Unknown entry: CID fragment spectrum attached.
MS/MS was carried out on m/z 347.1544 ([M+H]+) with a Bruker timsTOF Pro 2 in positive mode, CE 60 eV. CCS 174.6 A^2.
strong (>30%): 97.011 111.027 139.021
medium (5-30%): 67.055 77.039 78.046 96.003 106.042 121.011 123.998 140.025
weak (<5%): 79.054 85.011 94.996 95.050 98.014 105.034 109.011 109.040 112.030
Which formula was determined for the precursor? C17H23N4O2S+. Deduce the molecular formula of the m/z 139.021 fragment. C7H7OS+. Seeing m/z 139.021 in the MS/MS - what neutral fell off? C10H16N4O. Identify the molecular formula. C17H22N4O2S. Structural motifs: amide; methoxy; aniline nitrogen; thiophene; pyrimidine. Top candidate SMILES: c1(CC)ccsc1C(=O)N1CCCN(c2nccc(OC)n2)CC1.
